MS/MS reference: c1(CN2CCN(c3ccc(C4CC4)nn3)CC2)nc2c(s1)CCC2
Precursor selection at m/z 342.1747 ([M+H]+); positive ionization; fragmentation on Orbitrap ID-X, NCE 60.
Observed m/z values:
strong (>30%): 138.037 162.102
medium (5-30%): 97.010 136.087 188.118 205.145
weak (<5%): 82.065 94.065
